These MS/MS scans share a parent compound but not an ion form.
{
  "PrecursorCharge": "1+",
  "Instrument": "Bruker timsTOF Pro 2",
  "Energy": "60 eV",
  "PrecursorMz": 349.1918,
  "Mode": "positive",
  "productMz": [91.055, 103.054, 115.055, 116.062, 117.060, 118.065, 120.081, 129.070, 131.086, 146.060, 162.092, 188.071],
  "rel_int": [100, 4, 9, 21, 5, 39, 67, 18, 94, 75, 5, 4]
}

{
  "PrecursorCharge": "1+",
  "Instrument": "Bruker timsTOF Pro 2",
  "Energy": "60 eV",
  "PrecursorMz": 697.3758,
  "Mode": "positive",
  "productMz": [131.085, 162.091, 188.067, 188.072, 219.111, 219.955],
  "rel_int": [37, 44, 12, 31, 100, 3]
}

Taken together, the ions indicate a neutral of 348.1845 from 349.1918 as [M+H]+; 348.1843 from 697.3758 as [2M+H]+.
{"formula": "C22H24N2O2", "fragments": "from the [M+H]+ precursor, 146.060 C9H8NO+, 131.086 C10H11+, 120.081 C8H10N+, 118.065 C8H8N+, 91.055 C7H7+", "smiles": "CC(=O)N1CCc2cc(C(=O)N(C)C3CCCc4ccccc43)ccc21", "name": "1-acetyl-N-methyl-N-(1,2,3,4-tetrahydronaphthalen-1-yl)-2,3-dihydro-1H-indole-5-carboxamide"}
